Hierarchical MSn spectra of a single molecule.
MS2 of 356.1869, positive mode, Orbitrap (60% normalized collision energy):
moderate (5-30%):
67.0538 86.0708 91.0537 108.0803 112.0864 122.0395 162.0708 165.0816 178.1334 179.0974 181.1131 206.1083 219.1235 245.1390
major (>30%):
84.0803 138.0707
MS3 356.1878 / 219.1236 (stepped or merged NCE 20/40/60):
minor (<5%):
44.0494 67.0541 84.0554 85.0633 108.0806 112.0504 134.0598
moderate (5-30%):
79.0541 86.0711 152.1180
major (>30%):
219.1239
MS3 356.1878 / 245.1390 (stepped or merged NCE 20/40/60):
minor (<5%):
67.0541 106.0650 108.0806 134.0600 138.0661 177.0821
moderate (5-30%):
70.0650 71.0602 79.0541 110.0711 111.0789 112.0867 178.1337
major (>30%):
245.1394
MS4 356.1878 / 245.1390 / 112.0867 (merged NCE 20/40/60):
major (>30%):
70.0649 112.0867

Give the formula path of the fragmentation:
C19H23FN5O+, minus C8H8FN gives C11H15N4O+
C19H23FN5O+, minus C6H6FN gives C13H17N4O+, minus C8H7NO gives C5H10N3+
1. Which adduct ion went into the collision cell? [M+H]+
2. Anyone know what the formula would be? C19H22FN5O
3. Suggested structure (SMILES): N#CC1C(=O)NC(N2CCN(c3ccccc3F)CC2)=NC12CCCC2
